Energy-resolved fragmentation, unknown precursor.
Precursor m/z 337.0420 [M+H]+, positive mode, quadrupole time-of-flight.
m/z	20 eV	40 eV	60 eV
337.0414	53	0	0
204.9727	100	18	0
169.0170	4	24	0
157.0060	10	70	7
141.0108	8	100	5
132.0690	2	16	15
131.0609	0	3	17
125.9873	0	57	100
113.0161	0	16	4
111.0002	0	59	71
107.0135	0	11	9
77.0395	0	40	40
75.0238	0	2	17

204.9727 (C7H6ClO3S+) dominates at low energy and 125.9873 (C6H3ClO+) at high energy.
Determine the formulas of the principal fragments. 204.9727 C7H6ClO3S+, 141.0108 C7H6ClO+, 132.0690 C8H8N2+, 131.0609 C8H7N2+, 125.9873 C6H3ClO+, 111.0002 C6H4Cl+, 77.0395 C6H5+, 75.0238 C6H3+. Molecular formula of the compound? C15H13ClN2O3S. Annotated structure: c1c(S(=O)(=O)n2c(C)nc3ccccc32)ccc(Cl)c1OC.
